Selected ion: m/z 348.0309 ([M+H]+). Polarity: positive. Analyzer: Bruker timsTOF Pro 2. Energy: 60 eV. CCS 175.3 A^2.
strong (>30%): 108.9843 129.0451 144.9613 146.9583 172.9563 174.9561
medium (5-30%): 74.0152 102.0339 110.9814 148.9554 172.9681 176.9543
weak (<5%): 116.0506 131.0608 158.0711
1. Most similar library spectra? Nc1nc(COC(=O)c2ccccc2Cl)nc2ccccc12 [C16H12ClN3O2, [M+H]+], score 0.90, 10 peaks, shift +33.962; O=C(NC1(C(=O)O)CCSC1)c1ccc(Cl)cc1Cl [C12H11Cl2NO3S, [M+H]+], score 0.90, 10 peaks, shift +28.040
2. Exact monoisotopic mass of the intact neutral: 347.0228
3. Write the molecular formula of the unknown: C16H11Cl2N3O2
4. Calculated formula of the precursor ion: C16H12Cl2N3O2+
5. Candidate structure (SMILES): Nc1nc(COC(=O)c2cccc(Cl)c2Cl)nc2ccccc12
